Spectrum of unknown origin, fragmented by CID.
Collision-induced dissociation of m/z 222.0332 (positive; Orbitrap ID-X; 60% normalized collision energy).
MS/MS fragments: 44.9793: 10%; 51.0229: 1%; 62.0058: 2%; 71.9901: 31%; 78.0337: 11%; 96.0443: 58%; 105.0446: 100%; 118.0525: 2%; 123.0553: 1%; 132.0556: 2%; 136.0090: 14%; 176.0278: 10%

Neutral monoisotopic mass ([M+H]+): 222.0332 - 1.0073 = 221.0259 Da
At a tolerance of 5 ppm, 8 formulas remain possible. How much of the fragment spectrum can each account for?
C9H7N3O2S +0.1 ppm, 100%
C8H9ClFNO3 +1.9 ppm, 39%
C9H4F5N -2.1 ppm, 5%
C7H9FNO4P +2.7 ppm, 39%
C4H10F3N3S2 -4.1 ppm, 5%
Going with C9H7N3O2S here - most fragments fit it, +0.1 ppm off, RDBE 8.
Observed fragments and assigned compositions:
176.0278 C8H6N3S+, loss of formic acid (or H2O + CO) (CH2O2)
78.0337 C5H4N+, loss of C4H4N2O2S
Note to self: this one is O=C(O)c1csc(Nc2ccccn2)n1, C9H7N3O2S.
